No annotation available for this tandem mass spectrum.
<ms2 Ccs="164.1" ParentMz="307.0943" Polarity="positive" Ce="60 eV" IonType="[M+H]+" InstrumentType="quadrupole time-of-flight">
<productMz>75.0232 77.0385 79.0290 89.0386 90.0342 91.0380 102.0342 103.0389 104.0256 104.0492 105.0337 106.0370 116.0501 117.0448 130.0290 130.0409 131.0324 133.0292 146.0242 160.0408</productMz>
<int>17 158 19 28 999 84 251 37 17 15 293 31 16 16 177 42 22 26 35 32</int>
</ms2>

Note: [M+H]+ assumed; M = 307.0943 - 1.0073 = 306.0870 Da.
Within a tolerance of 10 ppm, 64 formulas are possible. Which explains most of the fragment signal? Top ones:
C15H10N6O2 +1.6 ppm, 100%
C12H11FN6O3 -2.1 ppm, 100%
C13H15N4O3P -3.8 ppm, 100%
Fragment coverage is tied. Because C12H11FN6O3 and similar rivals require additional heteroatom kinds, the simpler C15H10N6O2 is chosen (+1.6 ppm; RDBE 14).
Proposed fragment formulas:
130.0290 C8H4NO+, loss of C7H7N5O
77.0385 C6H5+, loss of C9H6N6O2; phenyl
Fragment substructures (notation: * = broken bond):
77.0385 *c1ccccc1*
This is 2-{5-[2-(5-methyl-1,3,4-oxadiazol-2-yl)phenyl]-1,2,4-oxadiazol-3-yl}pyrazine (C15H10N6O2): Cc1nnc(-c2ccccc2-c2nc(-c3cnccn3)no2)o1
